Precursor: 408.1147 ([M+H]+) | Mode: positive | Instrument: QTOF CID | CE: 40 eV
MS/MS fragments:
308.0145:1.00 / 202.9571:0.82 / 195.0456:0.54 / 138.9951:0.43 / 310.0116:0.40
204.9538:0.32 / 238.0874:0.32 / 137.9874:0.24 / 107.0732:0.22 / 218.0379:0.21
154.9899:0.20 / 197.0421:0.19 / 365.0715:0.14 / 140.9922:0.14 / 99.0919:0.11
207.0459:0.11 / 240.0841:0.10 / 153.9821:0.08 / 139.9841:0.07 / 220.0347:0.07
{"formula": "C19H22ClN3O3S", "smiles": "CN1CCN(C(=O)c2cc(S(=O)(=O)N(C)c3ccccc3)ccc2Cl)CC1"}
